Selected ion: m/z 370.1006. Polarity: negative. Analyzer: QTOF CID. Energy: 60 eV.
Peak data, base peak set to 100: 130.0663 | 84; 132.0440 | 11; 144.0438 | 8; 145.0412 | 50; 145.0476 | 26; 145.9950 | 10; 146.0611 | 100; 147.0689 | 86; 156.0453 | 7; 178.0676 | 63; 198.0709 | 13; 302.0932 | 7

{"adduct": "[M-H]-", "formula": "C19H15F2N3O3", "smiles": "c1cccc2c(C(=O)N3CCCc4cc(OC(F)F)ccc43)n[nH]c(=O)c12", "name": "4-[6-(difluoromethoxy)-1,2,3,4-tetrahydroquinoline-1-carbonyl]-1,2-dihydrophthalazin-1-one"}
